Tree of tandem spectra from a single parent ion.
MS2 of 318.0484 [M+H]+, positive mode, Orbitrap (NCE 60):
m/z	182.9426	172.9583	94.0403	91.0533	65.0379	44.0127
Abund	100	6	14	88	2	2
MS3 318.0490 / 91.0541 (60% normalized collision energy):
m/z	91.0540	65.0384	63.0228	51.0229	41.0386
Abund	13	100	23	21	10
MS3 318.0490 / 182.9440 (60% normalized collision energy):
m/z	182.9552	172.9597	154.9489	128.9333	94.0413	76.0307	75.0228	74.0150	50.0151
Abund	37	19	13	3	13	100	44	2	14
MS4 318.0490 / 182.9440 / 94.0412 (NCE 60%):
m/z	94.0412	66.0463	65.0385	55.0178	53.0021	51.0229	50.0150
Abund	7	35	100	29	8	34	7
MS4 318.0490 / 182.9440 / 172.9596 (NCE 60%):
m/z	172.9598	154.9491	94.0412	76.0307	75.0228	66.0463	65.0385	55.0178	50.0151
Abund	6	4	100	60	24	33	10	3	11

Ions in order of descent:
C16H17BrNO+, minus C9H10BrNO gives C7H7+
C16H17BrNO+, minus C9H13N gives C7H4BrO+
1. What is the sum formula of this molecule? C16H16BrNO
2. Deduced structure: C(CCNC(=O)c1ccccc1Br)c1ccccc1
3. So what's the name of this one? 2-bromo-N-(3-phenylpropyl)benzamide
